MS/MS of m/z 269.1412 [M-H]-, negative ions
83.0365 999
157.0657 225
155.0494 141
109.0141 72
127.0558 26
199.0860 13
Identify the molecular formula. C15H18N4O. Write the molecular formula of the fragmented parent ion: C15H17N4O-. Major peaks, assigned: 157.0657 C11H9O-; 155.0494 C11H7O-; 83.0365 C2H3N4-. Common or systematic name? 2-(2,3-dihydro-1H-inden-5-yl)-N-(4-ethyl-4H-1,2,4-triazol-3-yl)acetamide. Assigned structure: CCn1cnnc1NC(=O)Cc1ccc2c(c1)CCC2. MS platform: Bruker timsTOF Pro 2. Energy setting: 60 eV.
